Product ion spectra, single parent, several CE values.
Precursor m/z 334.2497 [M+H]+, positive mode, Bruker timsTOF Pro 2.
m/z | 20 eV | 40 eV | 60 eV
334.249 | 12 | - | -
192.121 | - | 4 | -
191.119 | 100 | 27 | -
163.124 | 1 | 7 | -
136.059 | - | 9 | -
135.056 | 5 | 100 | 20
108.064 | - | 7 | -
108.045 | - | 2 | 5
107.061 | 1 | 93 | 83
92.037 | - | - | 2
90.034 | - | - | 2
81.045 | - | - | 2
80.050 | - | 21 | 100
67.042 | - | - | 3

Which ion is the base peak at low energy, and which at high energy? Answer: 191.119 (C11H15N2O+) and 80.050 (C5H6N+), respectively.
1. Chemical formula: C19H31N3O2
2. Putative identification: 1-[1-(butan-2-yl)-5-cyclopropyl-1H-pyrazole-4-carbonyl]-3-propoxypiperidine
3. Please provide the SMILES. CCCOC1CCCN(C(=O)c2cnn(C(C)CC)c2C2CC2)C1
